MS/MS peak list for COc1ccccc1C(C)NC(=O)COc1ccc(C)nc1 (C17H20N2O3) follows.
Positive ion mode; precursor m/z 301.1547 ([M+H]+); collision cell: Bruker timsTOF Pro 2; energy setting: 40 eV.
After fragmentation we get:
mz,intensity
79.0545,2
105.0707,12
110.0610,100
122.0608,3
135.0814,36
150.0563,3
Ion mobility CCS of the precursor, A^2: 170.4
